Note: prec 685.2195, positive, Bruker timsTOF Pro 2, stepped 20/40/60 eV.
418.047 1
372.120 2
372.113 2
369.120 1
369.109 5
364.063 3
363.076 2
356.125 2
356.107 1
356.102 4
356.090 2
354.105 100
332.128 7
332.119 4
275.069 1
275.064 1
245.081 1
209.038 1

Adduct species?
[2M+Na]+
Which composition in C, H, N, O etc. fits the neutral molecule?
C17H18FN3OS
